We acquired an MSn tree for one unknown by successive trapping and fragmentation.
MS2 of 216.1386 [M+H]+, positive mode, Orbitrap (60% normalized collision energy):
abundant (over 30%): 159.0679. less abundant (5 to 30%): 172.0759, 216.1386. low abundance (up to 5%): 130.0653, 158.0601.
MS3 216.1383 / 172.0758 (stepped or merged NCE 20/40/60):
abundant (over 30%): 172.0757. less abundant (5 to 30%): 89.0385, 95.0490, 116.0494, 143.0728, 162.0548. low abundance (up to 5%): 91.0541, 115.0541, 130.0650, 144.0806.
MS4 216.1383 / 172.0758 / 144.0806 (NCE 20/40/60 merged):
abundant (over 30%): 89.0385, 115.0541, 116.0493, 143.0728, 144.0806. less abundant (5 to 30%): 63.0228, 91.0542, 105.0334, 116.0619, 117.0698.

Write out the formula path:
C14H18NO+, minus C3H8 gives C11H10NO+, minus CO gives C10H10N+
FORMULA: C14H17NO
NAME: 2-Pentyl-1H-quinolin-4-one
SMILES: CCCCCc1cc(=O)c2ccccc2[nH]1
